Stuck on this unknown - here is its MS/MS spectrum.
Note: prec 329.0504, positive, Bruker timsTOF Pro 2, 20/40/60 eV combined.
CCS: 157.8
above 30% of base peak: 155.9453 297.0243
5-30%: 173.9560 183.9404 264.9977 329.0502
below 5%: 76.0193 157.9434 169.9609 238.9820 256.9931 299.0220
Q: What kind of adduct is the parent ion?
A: [M+H]+
Q: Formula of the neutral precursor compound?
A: C13H17BrN2O3
Q: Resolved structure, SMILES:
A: COCC1CC(OC)CN1C(=O)c1ncccc1Br
